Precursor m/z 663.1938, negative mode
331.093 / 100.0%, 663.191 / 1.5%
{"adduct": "[2M-H]-", "formula": "C16H16N2O6", "instrument": "Bruker timsTOF Pro 2", "collision_energy": "20 eV", "ccs": "233.5"}
